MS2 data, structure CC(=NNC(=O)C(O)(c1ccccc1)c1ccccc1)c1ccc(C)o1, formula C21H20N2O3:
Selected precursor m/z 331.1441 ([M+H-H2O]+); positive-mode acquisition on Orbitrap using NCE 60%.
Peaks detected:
strong (>30%): 180.081 53.038 122.060 165.070
medium (5-30%): 95.049 108.044 153.070 123.068 105.044 208.076 166.078 77.038
